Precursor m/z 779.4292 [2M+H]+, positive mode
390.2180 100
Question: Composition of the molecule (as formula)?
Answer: C24H27N3O2
Question: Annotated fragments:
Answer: 390.2180 C24H28N3O2+
Question: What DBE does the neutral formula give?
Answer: 13
Question: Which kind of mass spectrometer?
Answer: Bruker timsTOF Pro 2
Question: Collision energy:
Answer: 40 eV
Question: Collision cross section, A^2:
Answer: 280.8
